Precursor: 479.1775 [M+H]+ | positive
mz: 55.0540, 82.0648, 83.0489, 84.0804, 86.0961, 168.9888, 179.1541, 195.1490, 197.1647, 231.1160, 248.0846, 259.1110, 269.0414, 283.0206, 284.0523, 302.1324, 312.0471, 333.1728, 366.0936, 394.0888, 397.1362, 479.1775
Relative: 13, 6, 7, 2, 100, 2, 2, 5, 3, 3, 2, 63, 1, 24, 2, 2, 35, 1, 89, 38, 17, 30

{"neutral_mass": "478.1708", "candidate_formulas": "C17H28ClF5N6S (-0.5 ppm), C22H30N4O4S2 (-1.3 ppm), C18H27FN4O10 (-1.9 ppm), C22H24F6N2O3 (+2.3 ppm); 161 CHNOPSFCl formulas within 5 ppm", "formula": "C22H30N4O4S2", "fragments": "397.1362 C17H25N4O3S2+; 394.0888 C17H20N3O4S2+; 366.0936 C16H20N3O3S2+; 312.0471 C12H14N3O3S2+; 283.0206 C11H11N2O3S2+; 259.1110 C11H19N2O3S+; 86.0961 C5H12N+; 55.0540 C4H7+", "neutral_losses": "C5H11N (piperidine) to 394.0888", "name": "1-{[5-(5-CYCLOBUTYL-1,2,4-OXADIAZOL-3-YL)-2-METHYLTHIOPHEN-3-YL]SULFONYL}-4-(PIPERIDINE-1-CARBONYL)PIPERIDINE", "smiles": "Cc1sc(-c2noc(C3CCC3)n2)cc1S(=O)(=O)N1CCC(C(=O)N2CCCCC2)CC1", "instrument": "Orbitrap ID-X", "collision_energy": "30% (normalized)"}
